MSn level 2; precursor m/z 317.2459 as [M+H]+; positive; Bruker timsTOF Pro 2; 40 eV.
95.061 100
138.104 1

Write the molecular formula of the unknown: C17H28N6. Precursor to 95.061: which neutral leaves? C12H22N4. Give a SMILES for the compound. CN(Cc1cnn(C)c1)CC1CCCN(C)C1c1ccnn1C.
